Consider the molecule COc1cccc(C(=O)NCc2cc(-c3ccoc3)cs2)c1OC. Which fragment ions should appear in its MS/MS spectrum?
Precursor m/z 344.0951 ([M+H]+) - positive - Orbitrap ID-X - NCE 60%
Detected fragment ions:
91.0540 (141)
95.0489 (26)
121.0283 (27)
122.0360 (177)
134.0183 (265)
135.0261 (870)
150.0311 (45)
163.0211 (1000)
165.0545 (855)
168.0418 (47)
